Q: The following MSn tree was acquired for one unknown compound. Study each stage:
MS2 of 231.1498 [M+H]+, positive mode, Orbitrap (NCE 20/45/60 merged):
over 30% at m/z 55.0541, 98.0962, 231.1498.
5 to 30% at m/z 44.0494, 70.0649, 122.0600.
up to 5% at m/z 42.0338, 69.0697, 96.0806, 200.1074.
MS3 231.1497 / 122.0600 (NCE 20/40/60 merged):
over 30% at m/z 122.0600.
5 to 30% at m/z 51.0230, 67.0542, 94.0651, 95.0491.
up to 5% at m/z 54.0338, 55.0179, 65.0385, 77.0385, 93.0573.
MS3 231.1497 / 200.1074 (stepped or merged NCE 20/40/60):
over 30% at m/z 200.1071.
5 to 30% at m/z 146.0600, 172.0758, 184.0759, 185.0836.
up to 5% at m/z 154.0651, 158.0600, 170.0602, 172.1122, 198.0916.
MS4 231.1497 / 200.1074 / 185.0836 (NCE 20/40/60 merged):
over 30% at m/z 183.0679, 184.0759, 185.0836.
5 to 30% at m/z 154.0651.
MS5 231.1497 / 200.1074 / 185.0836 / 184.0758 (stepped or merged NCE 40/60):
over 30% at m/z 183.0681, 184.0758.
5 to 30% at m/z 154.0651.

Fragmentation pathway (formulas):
C14H19N2O+, minus CH5N gives C13H14NO+, minus CH3 gives C12H11NO+, minus H gives C12H10NO+
- What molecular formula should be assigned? C14H18N2O
- What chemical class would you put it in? Indoles and derivatives / Hydroxyindoles
- Compound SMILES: N1(C)CCC(c2c[nH]c3ccc(O)cc23)CC1
